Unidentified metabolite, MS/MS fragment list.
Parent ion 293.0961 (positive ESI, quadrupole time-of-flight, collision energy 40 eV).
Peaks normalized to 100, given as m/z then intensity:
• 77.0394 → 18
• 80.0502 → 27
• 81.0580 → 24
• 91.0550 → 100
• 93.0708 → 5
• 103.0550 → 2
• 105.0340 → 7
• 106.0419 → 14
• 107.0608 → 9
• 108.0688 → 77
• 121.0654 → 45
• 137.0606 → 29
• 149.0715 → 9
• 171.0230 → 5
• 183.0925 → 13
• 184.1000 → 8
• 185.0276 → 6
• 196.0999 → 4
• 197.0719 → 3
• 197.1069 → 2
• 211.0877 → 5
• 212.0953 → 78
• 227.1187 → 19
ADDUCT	[M+H]+
PRECURSOR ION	C14H17N2O3S+
FRAGMENTS	121.0654 C8H9O+, 108.0688 C6H8N2+, 91.0550 C7H7+, 80.0502 C5H6N+, 77.0394 C6H5+
DIAGNOSTIC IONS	77.0394 = phenyl
FORMULA	C14H16N2O3S
RDBE	8
SMILES	COc1ccc(S(=O)(=O)Nc2cc(C)ccn2)cc1C
